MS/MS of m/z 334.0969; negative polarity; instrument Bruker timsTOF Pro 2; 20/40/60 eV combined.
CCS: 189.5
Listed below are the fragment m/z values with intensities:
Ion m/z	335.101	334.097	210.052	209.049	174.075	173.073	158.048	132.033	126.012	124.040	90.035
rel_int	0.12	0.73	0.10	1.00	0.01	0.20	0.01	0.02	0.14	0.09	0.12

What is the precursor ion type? [M-H]-. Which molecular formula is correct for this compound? C16H18ClN3O3. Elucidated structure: O=C(CNC(=O)C1CC1)Nc1ccc(C(=O)NC2CC2)c(Cl)c1. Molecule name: 2-chloro-N-cyclopropyl-4-[2-(cyclopropylformamido)acetamido]benzamide.
